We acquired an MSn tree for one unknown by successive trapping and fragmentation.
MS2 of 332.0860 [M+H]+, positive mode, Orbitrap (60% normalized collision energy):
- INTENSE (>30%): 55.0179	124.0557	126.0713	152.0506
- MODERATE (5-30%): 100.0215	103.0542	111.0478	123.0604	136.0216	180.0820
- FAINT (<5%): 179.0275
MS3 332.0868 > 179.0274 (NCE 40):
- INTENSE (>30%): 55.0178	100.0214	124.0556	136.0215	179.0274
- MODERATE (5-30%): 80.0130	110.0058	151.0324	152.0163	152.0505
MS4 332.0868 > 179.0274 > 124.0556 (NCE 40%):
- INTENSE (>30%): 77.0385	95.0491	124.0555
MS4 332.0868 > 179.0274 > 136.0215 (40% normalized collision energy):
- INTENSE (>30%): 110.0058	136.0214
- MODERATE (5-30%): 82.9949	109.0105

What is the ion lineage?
C16H15FN3O2S+ -(C8H8FNO)-> C8H7N2OS+ -(CHNO)-> C7H6NS+
Formula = C16H14FN3O2S
Smiles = CN(C(=O)CCc1nc(-c2cccs2)no1)c1ccccc1F
